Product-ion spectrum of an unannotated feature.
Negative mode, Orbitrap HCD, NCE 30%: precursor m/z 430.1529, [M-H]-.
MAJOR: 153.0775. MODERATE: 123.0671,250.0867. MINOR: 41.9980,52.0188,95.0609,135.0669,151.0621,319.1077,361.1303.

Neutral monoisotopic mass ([M-H]-): 430.1529 + 1.0073 = 431.1602 Da
81 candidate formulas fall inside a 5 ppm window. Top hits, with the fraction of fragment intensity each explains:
C13H30N5O7PS -0.4 ppm, 100%
C12H26FN7O7S +0.8 ppm, 100%
C11H24F2N9O5P -1.0 ppm, 100%
C23H21N5O4 +1.9 ppm, 100%
C15H22F5N5O4 +2.3 ppm, 100%
Parsimony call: C23H21N5O4 (+1.9 ppm, RDBE 16) beats C15H22F5N5O4, which covers the fragments equally but needs more heteroatom kinds.
Sub-formulas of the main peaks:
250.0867 C16H12NO2-, loss of C7H8N4O2
153.0775 C6H9N4O-, loss of C17H11NO3
123.0671 C5H7N4-, loss of C18H13NO4
Fragment-to-structure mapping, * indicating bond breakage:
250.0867 *Nc1cccc(C#Cc2cccc(C(=O)OC)c2)c1
153.0775 *N1CCn2nnc(CO)c2C1
123.0671 *c1nnn2c1CN(*)CC2
Verdict: COC(=O)c1cccc(C#Cc2cccc(NC(=O)N3CCn4nnc(CO)c4C3)c2)c1 (formula C23H21N5O4).
